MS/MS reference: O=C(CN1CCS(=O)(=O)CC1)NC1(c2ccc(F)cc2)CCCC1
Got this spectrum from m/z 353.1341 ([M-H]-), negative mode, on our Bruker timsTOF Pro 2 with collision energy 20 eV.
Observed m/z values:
LARGE (>30%)	235.1259 [C13H16FN2O-]	261.1434	289.1730 [C17H22FN2O-]	353.1351 [C17H22FN2O3S-]
MEDIUM (5-30%)	247.1258 [C14H16FN2O-]
SMALL (<5%)	78.9863 [CH3O2S-]	155.0225
CCS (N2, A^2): 179.4
